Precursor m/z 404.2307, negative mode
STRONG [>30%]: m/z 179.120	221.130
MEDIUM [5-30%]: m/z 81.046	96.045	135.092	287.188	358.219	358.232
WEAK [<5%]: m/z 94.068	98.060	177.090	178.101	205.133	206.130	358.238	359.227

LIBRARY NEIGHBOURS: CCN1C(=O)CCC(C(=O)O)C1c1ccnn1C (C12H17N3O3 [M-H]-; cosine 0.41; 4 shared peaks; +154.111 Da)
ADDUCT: [M+HCOO]-
NEUTRAL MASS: 359.2321
FORMULA: C19H29N5O2
PRECURSOR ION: C20H30N5O4-
GROUPS: amide, lactam, tertiary amine, pyrazole
SMILES: CCN1C(=O)CCC(C(=O)NCC2=CCN(C)CC2)C1c1ccnn1C
INSTRUMENT: Bruker timsTOF Pro 2
COLLISION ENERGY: 40 eV
CCS: 197.0
